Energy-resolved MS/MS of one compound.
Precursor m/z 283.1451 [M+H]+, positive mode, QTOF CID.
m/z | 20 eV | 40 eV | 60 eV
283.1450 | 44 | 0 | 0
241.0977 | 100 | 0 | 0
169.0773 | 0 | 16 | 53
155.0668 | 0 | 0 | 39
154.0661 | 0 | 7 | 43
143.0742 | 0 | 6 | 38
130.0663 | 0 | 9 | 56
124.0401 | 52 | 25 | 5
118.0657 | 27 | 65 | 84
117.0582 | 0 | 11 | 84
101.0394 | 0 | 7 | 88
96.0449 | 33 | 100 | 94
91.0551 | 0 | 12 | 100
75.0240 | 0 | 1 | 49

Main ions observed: 241.0977 C14H13N2O2+, 169.0773 C11H9N2+, 154.0661 C11H8N+, 143.0742 C10H9N+, 130.0663 C9H8N+, 124.0401 C6H6NO2+, 118.0657 C8H8N+, 117.0582 C8H7N+. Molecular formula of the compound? C17H18N2O2. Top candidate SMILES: C#Cc1cccc(N(C(=O)Cc2cc(C)on2)C(C)C)c1. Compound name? N-(3-ethynylphenyl)-2-(5-methyl-1,2-oxazol-3-yl)-N-(propan-2-yl)acetamide.
